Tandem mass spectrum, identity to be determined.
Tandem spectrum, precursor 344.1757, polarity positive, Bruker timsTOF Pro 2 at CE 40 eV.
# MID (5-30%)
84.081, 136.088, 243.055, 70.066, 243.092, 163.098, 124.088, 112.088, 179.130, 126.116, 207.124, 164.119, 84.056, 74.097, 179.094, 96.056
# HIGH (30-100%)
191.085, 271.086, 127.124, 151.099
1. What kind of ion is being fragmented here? [M+H]+
2. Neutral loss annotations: C4H11N (diethylamine) to 271.086
3. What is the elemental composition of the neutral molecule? C14H25N5O3S
4. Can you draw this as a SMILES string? CCn1nccc1N1CCCC(NS(=O)(=O)N(CC)CC)C1=O
